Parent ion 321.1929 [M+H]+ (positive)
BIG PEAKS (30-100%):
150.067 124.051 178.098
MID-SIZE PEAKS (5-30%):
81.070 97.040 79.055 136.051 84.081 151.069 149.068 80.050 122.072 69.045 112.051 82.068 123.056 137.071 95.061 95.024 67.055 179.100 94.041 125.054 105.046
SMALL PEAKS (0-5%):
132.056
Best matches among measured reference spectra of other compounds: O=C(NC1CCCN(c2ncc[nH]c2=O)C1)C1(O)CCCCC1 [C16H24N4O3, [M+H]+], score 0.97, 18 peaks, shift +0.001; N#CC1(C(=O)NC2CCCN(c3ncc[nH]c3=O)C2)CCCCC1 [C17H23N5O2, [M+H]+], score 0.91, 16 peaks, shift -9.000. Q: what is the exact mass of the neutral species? 320.1848. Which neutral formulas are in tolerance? C16H24N4O3 (+2.4 ppm), C16H32O2S2 (+3.9 ppm), C16H24F4N2 (-6.1 ppm), C13H25F5N2O (-9.6 ppm); 18 CHNOPSFCl formulas within 10 ppm. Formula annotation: C16H24N4O3. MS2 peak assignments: 178.098 C9H12N3O+, 150.067 C7H8N3O+, 124.051 C5H6N3O+. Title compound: 2-(1-hydroxycyclopentyl)-N-[1-(3-oxo-3,4-dihydropyrazin-2-yl)piperidin-3-yl]acetamide. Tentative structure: O=C(CC1(O)CCCC1)NC1CCCN(c2ncc[nH]c2=O)C1. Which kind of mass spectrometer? Bruker timsTOF Pro 2. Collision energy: 60 eV. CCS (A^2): 176.1.
